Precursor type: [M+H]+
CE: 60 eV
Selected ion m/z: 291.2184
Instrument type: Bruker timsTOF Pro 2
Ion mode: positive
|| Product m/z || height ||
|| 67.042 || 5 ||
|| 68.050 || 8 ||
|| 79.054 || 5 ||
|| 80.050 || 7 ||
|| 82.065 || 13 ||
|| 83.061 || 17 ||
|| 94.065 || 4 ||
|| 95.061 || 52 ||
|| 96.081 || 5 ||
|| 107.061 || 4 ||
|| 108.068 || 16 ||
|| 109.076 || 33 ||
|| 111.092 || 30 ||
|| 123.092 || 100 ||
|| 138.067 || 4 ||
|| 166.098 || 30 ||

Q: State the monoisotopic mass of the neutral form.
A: 290.2107
Q: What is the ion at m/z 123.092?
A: C7H11N2+
Q: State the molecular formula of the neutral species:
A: C16H26N4O
Q: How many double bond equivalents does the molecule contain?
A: 6
Q: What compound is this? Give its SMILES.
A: C1CC(C2CC2)CN(C(=O)NCc2cn(C)nc2CC)C1
